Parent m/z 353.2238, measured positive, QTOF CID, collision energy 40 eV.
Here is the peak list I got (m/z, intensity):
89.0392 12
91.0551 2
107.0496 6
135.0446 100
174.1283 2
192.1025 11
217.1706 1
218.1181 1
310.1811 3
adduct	[M+H]+
neutral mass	352.2151
candidate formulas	C17H34FO4P (-3.8 ppm), C22H28N2O2 (+4.1 ppm), C12H26F2N8O2 (+5.2 ppm), C17H28F4N2O (+7.8 ppm); 29 CHNOPSFCl formulas within 10 ppm
formula	C22H28N2O2
fragments	192.1025 C11H14NO2+; 135.0446 C8H7O2+; 107.0496 C7H7O+; 89.0392 C7H5+
name	{3-[4-(3-phenylpropyl)-1,4-diazepane-1-carbonyl]phenyl}methanol
smiles	N1(C(=O)c2cccc(CO)c2)CCCN(CCCc2ccccc2)CC1
